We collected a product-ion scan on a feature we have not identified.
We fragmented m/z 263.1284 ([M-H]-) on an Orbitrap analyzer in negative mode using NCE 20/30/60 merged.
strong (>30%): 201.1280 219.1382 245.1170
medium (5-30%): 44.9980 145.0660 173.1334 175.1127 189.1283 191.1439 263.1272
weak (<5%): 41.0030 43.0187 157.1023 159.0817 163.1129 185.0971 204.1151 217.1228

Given [M-H]-, one obtains M = 263.1284 + 1.0073 = 264.1357 Da.
Searched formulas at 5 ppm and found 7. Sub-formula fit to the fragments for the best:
C10H21ClN4O2 +1.4 ppm, 55%
C15H20O4 -1.8 ppm, 100%
C9H21N4O3P +2.1 ppm, 96%
C8H17FN6O3 +4.0 ppm, 62%
Formula C15H20O4 matches the most product ion signal (-1.8 ppm, 6 rings plus double bonds).
Observed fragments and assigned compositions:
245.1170 C15H17O3-, loss of water (H2O)
219.1382 C14H19O2-, loss of carbon dioxide (CO2)
201.1280 C14H17O-, loss of CH2O3
191.1439 C13H19O-, loss of C2O3
189.1283 C13H17O-, loss of C2H2O3
175.1127 C12H15O-, loss of C3H4O3
173.1334 C13H17-, loss of C2H2O4
On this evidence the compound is Blennin B (C15H20O4), SMILES CC1=C2CC(C)(C)CC2C(O)C2=C(C1)C(=O)OC2O.
Stereochemistry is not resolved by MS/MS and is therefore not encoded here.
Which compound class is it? Lipids and lipid-like molecules > Prenol lipids > Terpene lactones
